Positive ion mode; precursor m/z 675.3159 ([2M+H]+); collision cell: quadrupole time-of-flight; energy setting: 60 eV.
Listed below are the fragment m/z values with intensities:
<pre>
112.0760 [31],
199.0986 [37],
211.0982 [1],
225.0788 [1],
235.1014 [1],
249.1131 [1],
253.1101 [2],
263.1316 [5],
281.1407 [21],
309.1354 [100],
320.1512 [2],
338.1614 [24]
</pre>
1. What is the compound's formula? C18H19N5O2
2. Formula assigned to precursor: C36H39N10O4+
3. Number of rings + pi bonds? 12
4. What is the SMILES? Cc1cc(NC(=O)C2(C)CCC(=O)NC2)nn1-c1cccc(C#N)c1
